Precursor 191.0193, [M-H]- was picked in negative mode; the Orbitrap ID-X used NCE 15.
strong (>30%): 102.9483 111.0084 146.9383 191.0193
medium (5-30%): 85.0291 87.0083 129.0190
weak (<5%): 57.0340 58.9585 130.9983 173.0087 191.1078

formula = C6H8O7
